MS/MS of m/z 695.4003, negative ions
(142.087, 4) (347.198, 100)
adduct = [2M-H]-
formula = C19H28N2O4
precursor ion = C38H55N4O8-
fragments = 347.198 C19H27N2O4-; 142.087 C7H12NO2-
groups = carboxylic acid; urea; benzene ring; piperidine
smiles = CC(C)Oc1ccc(CCNC(=O)N2CC(C)CC(C(=O)O)C2)cc1
instrument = Bruker timsTOF Pro 2
collision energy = 20 eV
ccs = 262.6
